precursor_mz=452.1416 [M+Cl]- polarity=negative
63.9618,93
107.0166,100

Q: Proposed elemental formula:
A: C21H27N3O4S
Q: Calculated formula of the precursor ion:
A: C21H27ClN3O4S-
Q: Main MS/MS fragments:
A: 107.0166 C3H7O2S-; 63.9618 O2S-
Q: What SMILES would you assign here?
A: CCCS(=O)(=O)N1CCCc2cc(NC(=O)Nc3ccccc3OCC)ccc21
Q: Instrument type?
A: Orbitrap ID-X
Q: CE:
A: NCE 60
